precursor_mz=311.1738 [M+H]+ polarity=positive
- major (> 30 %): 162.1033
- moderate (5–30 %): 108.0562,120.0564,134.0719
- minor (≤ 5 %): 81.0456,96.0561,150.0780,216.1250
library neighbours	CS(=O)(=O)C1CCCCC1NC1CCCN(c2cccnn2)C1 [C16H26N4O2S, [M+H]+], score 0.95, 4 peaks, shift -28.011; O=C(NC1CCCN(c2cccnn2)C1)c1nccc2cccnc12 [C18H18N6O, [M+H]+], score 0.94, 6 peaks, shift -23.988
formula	C15H18N8
fragments	162.1033 C9H12N3+; 134.0719 C7H8N3+; 120.0564 C6H6N3+; 108.0562 C5H6N3+
smiles	Cn1ncc2c(NCC3CCCN3c3cccnn3)ncnc21
name	1-methyl-N-{[1-(pyridazin-3-yl)pyrrolidin-2-yl]methyl}-1H-pyrazolo[3,4-d]pyrimidin-4-amine
instrument	Bruker timsTOF Pro 2
collision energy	40 eV
ccs	170.8
